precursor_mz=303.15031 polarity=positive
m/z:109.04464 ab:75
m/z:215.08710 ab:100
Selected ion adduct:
[M+H]+
Give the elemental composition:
C17H19FN2O2
Which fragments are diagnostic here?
109.04464 = fluorobenzyl
What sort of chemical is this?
Organic acids and derivatives > Carboxylic acids and derivatives > Amino acids, peptides, and analogues
Elucidated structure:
CC(NCc1ccc(OCc2cccc(F)c2)cc1)C(N)=O
Can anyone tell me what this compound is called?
Safinamide
MS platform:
Orbitrap ID-X
Which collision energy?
NCE 15%
